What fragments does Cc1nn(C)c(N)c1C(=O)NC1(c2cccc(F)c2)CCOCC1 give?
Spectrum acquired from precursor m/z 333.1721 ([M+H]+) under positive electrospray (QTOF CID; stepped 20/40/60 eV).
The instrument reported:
       mz    height       ion
 109.0454        25    C7H6F+
 112.0877         7  C5H10N3+
 121.0454         5    C8H6F+
 123.0616         4    C8H8F+
 135.0612         5    C9H8F+
 138.0672        99
 146.0537         6   C10H7F+
 149.0769        15  C10H10F+
 155.0936        84
 161.0770         5  C11H10F+
 179.0871         4 C11H12FO+
 333.1728       100 C17H22FN4O2+
